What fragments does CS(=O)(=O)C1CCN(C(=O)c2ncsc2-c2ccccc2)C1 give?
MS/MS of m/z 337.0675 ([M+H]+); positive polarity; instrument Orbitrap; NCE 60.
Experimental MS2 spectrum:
BEGIN PEAKS
- 89.0386 <14>
- 116.0495 <8>
- 133.0107 <63>
- 144.0445 <3>
- 151.0213 <31>
- 160.0216 <33> [C9H6NS+]
- 161.0055 <17>
- 161.0176 <5> [C8H5N2S+]
- 188.0166 <17> [C10H6NOS+]
- 206.0272 <100>
END PEAKS
